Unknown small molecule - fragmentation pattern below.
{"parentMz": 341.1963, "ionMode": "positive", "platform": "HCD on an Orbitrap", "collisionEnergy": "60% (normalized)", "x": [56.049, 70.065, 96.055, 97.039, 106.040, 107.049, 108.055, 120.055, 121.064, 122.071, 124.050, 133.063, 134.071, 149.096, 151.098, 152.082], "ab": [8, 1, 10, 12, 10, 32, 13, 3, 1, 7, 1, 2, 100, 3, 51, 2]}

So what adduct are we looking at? [M+H]+. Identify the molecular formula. C19H24N4O2. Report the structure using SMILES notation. C(CC(=O)N1CC(Nc2ncccn2)C1)c1ccc(OCCC)cc1.
